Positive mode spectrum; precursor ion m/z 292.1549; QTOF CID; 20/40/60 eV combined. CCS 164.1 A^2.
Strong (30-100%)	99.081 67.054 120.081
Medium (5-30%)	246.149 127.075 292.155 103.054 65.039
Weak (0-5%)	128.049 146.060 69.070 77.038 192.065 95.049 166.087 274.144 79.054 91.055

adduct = [M+H]+
formula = C16H21NO4
fragments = 120.081 C8H10N+, 99.081 C6H11O+, 67.054 C5H7+
diagnostic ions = 120.081 = phenylalanine immonium, 77.038 = phenyl
name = 2-{[1-(methoxymethyl)cyclobutyl]formamido}-3-phenylpropanoic acid
smiles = COCC1(C(=O)NC(Cc2ccccc2)C(=O)O)CCC1
